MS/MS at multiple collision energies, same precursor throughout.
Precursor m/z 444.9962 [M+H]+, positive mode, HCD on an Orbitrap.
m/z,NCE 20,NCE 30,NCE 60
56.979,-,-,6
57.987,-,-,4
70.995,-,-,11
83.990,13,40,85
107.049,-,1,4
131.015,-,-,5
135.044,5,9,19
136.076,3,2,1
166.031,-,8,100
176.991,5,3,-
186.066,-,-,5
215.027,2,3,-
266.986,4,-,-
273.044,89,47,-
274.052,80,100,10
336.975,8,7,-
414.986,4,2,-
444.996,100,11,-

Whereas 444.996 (C18H14BrN4O3S+) is the most intense fragment under gentle conditions, 166.031 (C6H6N4S+) prevails under harsh ones.
{"formula": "C18H13BrN4O3S", "smiles": "Brc1ccc(OCc2nnc3sc(C4COc5ccccc5O4)nn23)cc1"}
